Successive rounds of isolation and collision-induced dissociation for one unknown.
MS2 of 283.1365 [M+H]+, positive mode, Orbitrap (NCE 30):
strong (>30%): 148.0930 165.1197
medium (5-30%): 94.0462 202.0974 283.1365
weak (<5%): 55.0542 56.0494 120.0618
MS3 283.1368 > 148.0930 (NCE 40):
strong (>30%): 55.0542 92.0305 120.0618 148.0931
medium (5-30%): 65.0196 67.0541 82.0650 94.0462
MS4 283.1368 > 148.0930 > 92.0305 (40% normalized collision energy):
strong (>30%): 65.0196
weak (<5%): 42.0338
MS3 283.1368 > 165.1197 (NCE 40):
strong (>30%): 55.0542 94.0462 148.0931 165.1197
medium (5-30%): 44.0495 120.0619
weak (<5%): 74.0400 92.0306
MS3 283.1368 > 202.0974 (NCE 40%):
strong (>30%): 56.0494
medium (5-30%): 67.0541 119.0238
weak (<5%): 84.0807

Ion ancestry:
C13H17F2N4O+ -(C6H5N3O)-> C7H12F2N+ -(C4H8)-> C3H4F2N+
C13H17F2N4O+ -(C6H2N2O)-> C7H15F2N2+
C13H17F2N4O+ -(C2H5F2N)-> C11H12N3O+
{"formula": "C13H16F2N4O", "smiles": "N#Cc1ccc(C(=O)NC2CCN(CC(F)F)CC2)[nH]1"}
